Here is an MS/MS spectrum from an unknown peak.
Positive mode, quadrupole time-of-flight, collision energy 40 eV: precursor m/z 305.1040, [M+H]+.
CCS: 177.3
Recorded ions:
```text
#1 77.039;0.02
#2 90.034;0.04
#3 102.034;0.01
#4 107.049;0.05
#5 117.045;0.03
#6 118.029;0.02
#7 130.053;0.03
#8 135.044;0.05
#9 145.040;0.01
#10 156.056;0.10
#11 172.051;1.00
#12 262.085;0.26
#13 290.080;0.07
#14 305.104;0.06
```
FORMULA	C17H12N4O2
SMILES	COc1cccc(-c2nc(-c3ccc4nccnc4c3)no2)c1
